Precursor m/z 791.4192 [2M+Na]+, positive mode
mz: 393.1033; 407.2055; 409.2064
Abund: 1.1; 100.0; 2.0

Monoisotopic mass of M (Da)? 384.2161. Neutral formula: C21H28N4O3. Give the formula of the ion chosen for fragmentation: C42H56N8NaO6+. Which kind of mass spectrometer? Bruker timsTOF Pro 2. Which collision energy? stepped 20/40/60 eV. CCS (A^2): 271.3.
